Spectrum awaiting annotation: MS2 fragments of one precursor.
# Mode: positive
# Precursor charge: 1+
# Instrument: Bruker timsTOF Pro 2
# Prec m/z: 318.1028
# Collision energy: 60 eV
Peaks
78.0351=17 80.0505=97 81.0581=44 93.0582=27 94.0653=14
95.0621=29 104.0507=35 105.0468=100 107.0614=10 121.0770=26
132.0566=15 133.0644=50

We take [M+H]+, so the intact neutral weighs 318.1028 - 1.0073 = 317.0955 Da.
Only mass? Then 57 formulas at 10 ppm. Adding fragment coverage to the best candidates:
C9H10F3N9O -1.6 ppm, 100%
C8H14F3N5O5 +2.6 ppm, 100%
C14H15N5O2S +2.8 ppm, 100%
On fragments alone C14H15N5O2S and C9H10F3N9O are a draw. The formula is C14H15N5O2S (+2.8 ppm, RDBE 10).
Sub-formulas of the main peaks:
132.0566 C7H6N3+, loss of C7H10N2O2S
121.0770 C7H9N2+, loss of C7H7N3O2S
107.0614 C6H7N2+, loss of C8H9N3O2S
104.0507 C7H6N+, loss of C7H10N4O2S
95.0621 C5H7N2+, loss of C9H9N3O2S
93.0582 C6H7N+, loss of C8H9N4O2S
78.0351 C5H4N+, loss of C9H12N4O2S
Bond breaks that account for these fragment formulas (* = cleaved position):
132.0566 *Nc1cccc2[nH]ncc12
121.0770 *c1cc(C2CC2)nn1C
107.0614 *c1cc(C2CC2)nn1*
Conclusion: 3-cyclopropyl-N-(1H-indazol-4-yl)-1-methyl-1H-pyrazole-5-sulfonamide, C14H15N5O2S, Cn1nc(C2CC2)cc1S(=O)(=O)Nc1cccc2[nH]ncc12.
